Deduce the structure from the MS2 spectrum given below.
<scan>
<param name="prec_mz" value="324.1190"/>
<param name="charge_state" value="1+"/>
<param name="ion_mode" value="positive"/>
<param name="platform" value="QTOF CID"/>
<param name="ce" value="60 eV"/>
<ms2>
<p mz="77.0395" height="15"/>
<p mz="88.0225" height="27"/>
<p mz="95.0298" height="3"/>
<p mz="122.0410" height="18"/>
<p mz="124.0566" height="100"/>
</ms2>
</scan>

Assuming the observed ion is [M+H]+, M is 324.1190 - 1.0073 = 323.1117 Da.
Entry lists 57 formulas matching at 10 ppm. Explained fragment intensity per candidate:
C8H18FN9S2 +2.0 ppm, 100%
C15H18FN3O2S +4.2 ppm, 100%
C10H16F3N7S -7.0 ppm, 100%
The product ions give C15H18FN3O2S and C8H18FN9S2 the same support; formula: C15H18FN3O2S (+4.2 ppm, RDBE 8).
Explaining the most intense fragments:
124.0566 C7H7FN+, loss of C8H12N2O2S
122.0410 C7H5FN+, loss of C8H14N2O2S
88.0225 C3H6NS+, loss of C12H13FN2O2
Assign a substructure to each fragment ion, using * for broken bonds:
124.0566 *CN(*)c1ccccc1F
122.0410 *CN(*)c1ccccc1F
88.0225 *C1CSCN1
This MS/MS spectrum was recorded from C1CN(c2ccccc2F)C(=O)C1N(C)C(=O)C1CSCN1, which has the formula C15H18FN3O2S.
